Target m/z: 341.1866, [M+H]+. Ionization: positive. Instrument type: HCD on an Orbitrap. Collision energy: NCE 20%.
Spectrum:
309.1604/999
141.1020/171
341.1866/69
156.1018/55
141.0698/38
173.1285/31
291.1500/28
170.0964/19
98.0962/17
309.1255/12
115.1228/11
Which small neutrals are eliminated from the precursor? CH4O (methanol) to 309.1604. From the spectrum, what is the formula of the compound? C20H24N2O3. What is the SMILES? COC(=O)N1CCC(CNC(=O)Cc2cccc3ccccc23)CC1.
